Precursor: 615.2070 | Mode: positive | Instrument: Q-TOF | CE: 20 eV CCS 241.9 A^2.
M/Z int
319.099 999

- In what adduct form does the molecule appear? [2M+Na]+
- Provide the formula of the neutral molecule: C13H14F2N4O2
